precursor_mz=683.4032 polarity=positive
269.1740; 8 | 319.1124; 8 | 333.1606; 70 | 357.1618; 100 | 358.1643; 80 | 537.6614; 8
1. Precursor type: [2M+Na]+
2. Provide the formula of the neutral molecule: C18H26N4O2
3. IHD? 8
4. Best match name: N-(1-ethyl-3,5-dimethyl-1H-pyrazol-4-yl)-2-(furan-2-yl)-4-methylpiperidine-1-carboxamide
5. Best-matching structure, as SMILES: N1(C(=O)Nc2c(C)nn(CC)c2C)CCC(C)CC1c1ccco1
6. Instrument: Bruker timsTOF Pro 2
7. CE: 60 eV
8. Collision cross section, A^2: 260.2
